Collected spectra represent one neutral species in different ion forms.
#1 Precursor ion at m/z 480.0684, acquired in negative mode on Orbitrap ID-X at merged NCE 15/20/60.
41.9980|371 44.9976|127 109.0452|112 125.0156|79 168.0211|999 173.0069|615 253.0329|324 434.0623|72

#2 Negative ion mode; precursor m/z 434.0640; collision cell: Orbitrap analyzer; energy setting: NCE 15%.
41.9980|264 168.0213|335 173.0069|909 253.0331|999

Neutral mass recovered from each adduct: 435.0702 from 480.0684 as [M+HCOO]-, 435.0713 from 434.0640 as [M-H]-.
{"formula": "C21H19ClFNO4S", "fragments": "from the [M-H]- precursor, 41.9980 CNO-", "smiles": "Cc1cc(S(=O)(=O)C(CNC(=O)Cc2ccc(Cl)cc2)c2ccco2)ccc1F"}
